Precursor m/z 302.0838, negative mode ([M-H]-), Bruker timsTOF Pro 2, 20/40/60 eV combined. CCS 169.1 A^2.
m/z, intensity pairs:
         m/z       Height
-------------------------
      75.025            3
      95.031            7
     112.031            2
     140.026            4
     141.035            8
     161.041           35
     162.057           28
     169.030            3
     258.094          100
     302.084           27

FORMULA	C16H14FNO4
SMILES	O=C(O)C1CCCN1C(=O)c1ccc(-c2ccccc2F)o1
